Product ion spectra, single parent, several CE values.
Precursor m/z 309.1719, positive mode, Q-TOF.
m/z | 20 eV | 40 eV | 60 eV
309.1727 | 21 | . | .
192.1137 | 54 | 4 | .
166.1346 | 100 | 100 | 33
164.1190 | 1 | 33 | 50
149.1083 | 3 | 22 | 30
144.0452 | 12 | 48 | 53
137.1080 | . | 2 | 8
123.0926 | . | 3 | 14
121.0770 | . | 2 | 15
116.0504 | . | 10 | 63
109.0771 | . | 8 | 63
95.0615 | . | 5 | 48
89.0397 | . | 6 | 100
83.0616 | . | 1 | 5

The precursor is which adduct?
[M+H]+
Anyone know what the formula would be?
C18H20N4O
What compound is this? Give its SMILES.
Cc1cc(C2CCN(C(=O)c3cc4ccccc4[nH]3)CC2)[nH]n1
Name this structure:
2-[4-(3-methyl-1H-pyrazol-5-yl)piperidine-1-carbonyl]-1H-indole
